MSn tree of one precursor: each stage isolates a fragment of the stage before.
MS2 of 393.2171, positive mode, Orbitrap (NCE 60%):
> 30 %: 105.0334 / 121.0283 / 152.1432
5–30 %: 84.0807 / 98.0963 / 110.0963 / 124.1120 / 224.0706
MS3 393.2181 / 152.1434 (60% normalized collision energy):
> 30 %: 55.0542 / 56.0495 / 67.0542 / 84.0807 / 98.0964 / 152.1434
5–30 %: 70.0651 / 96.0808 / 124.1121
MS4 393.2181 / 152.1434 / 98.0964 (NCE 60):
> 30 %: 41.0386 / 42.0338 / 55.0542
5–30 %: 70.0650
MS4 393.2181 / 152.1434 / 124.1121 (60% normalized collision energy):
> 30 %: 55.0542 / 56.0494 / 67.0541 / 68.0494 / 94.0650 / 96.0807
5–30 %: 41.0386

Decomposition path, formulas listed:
C24H29N2O3+, minus C14H11NO3 gives C10H18N+, minus C4H6 gives C6H12N+
C24H29N2O3+, minus C14H11NO3 gives C10H18N+, minus C2H4 gives C8H14N+
Q: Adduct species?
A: [M+H]+
Q: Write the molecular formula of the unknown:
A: C24H28N2O3
Q: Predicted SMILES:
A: O=C(Nc1ccc(C(=O)OCC2CCCN3CCCCC23)cc1)c1ccccc1
